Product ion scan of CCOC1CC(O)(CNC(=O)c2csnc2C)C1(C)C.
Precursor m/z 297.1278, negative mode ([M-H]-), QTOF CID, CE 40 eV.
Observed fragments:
- big peaks [30-100%]: 166.9922 [C6H3N2O2S-],182.0159 [C7H6N2O2S-],98.0069 [C4H4NS-]
- mid-size peaks [5-30%]: 181.0076 [C7H5N2O2S-],138.9979 [C5H3N2OS-],153.0128 [C6H5N2OS-]
- small peaks [0-5%]: 152.0718 [C8H10NO2-],124.0770 [C7H10NO-]
